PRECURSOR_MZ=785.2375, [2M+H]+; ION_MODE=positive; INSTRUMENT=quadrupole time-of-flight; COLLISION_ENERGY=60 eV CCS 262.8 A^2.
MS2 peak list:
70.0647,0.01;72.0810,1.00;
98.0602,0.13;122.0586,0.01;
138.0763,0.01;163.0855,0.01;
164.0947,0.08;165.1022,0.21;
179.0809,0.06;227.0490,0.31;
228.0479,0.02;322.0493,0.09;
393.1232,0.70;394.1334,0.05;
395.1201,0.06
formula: C17H20N4O5S
rdbe: 10
groups: amide; aniline nitrogen; nitro; sulfonamide; benzene ring; pyrrolidine
smiles: CCc1ccc(NS(=O)(=O)c2c[nH]c(C(=O)N3CCCC3)c2)cc1[N+](=O)[O-]
name: N-(4-ethyl-3-nitrophenyl)-5-(pyrrolidine-1-carbonyl)-1H-pyrrole-3-sulfonamide
